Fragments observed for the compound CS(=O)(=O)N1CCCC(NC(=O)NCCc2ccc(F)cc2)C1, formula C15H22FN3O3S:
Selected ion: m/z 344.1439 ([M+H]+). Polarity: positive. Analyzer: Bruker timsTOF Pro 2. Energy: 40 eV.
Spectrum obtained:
faint	83.073, 103.054, 82.065
moderate	123.061, 108.012, 179.086, 164.056
intense	162.059, 84.081
